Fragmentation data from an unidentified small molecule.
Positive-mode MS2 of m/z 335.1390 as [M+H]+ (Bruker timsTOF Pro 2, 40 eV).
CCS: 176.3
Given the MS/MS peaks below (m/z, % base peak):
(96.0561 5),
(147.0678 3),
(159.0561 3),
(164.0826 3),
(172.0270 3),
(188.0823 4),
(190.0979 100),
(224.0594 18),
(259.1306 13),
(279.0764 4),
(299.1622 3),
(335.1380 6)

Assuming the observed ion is [M+H]+, M is 335.1390 - 1.0073 = 334.1317 Da.
Elemental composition C15H19ClN6O (+2.5 ppm, RDBE 9), picked from 64 formulas within 10 ppm.
Here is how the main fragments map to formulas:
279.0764 C11H12ClN6O+, loss of C4H8
259.1306 C12H15N6O+, loss of C3H5Cl
224.0594 C10H11ClN3O+, loss of C5H9N3
190.0979 C10H12N3O+, loss of C5H8ClN3
188.0823 C10H10N3O+, loss of C5H10ClN3
164.0826 C8H10N3O+, loss of C7H10ClN3
96.0561 C4H6N3+, loss of C11H14ClN3O
Substructure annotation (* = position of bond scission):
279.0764 *n1cnnc1C1CCN(c2cnn(*)c(=O)c2Cl)CC1
259.1306 *c1c(N2CCC(c3nncn3*)CC2)cnn(C)c1=O
224.0594 *C1CCN(c2cnn(C)c(=O)c2Cl)CC1
190.0979 *c1c(N2CCC(*)CC2)cnn(C)c1=O
Structure: Cn1ncc(N2CCC(c3nncn3C3CC3)CC2)c(Cl)c1=O (C15H19ClN6O).
